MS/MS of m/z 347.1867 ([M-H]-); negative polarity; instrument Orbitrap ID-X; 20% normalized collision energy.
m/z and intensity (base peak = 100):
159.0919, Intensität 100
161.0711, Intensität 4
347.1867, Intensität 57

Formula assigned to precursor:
C21H23N4O-
Determine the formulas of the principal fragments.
161.0711 C9H9N2O-, 159.0919 C10H11N2-
Fragment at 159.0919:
C10H11N2-
Formula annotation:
C21H24N4O
Groups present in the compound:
urea; benzene ring; imidazole
Molecular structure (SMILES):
Cc1ccc(NC(=O)N2CC(n3c(C(C)C)nc4ccccc43)C2)cc1
